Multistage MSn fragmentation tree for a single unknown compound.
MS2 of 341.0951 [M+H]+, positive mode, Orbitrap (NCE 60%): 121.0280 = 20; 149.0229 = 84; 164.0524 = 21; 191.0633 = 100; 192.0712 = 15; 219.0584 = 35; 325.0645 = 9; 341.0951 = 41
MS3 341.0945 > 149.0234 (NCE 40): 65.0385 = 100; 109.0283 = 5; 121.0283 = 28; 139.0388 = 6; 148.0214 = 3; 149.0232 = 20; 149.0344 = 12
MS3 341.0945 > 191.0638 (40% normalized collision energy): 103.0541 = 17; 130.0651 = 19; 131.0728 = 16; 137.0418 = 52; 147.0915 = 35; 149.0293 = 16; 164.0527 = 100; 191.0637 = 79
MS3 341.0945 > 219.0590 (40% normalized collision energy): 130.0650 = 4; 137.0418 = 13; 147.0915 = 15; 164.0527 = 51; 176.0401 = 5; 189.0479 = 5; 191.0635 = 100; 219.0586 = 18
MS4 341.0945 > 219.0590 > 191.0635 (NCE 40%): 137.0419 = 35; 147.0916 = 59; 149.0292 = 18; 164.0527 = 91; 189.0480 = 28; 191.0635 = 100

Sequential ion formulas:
C18H17N2O3S+ -(C10H12N2S)-> C8H5O3+
C18H17N2O3S+ -(C8H6O3)-> C10H11N2S+
C18H17N2O3S+ -(C7H6O2)-> C11H11N2OS+ -(CO)-> C10H11N2S+
Give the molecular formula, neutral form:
C18H16N2O3S
Structure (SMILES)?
Cc1nc2sc(C(=O)c3ccc4c(c3)OCO4)c(N)c2c(C)c1C
Annotated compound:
(3-amino-4,5,6-trimethylthieno[2,3-b]pyridin-2-yl)(1,3-benzodioxol-5-yl)methanone
